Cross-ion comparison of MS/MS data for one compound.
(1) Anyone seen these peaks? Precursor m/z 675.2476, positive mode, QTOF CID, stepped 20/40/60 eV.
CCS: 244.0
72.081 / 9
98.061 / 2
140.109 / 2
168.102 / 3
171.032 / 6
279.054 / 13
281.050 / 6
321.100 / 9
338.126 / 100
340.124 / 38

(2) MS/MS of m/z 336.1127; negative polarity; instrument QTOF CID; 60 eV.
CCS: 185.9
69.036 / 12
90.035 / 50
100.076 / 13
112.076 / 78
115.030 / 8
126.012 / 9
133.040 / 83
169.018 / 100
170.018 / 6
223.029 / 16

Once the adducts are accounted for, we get 337.1202 from 675.2476 as [2M+H]+, 337.1200 from 336.1127 as [M-H]-.
Which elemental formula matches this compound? C16H20ClN3O3. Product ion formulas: from the [M-H]- precursor, 169.018 C7H6ClN2O-; 133.040 C7H5N2O-; 112.076 C6H10NO-; 100.076 C5H10NO-; 90.035 C6H4N-. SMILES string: CC(C)N1CC(C(=O)Nc2ccc(C(N)=O)c(Cl)c2)CCC1=O. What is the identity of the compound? N-(4-carbamoyl-3-chlorophenyl)-6-oxo-1-(propan-2-yl)piperidine-3-carboxamide.
